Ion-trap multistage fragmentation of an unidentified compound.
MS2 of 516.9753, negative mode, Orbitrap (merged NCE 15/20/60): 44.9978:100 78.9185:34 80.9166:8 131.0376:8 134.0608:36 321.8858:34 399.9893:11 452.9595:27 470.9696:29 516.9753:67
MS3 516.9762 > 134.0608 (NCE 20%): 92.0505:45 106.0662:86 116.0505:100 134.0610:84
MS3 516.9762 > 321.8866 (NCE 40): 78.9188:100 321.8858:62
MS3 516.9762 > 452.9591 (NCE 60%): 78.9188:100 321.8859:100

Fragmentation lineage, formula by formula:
C22H19Br2N2O3- -(C14H11Br2NO2)-> C8H8NO-
C22H19Br2N2O3- -(C10H13NO3)-> C12H6Br2N-
C22H19Br2N2O3- -(CH4O3)-> C21H15Br2N2-
Which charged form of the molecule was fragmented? [M+HCOO]-. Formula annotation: C21H18Br2N2O. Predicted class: Biphenyls and derivatives. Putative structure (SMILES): OC(CNc1ccccc1)Cn1c2ccc(Br)cc2c2cc(Br)ccc21. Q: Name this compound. P7C3.
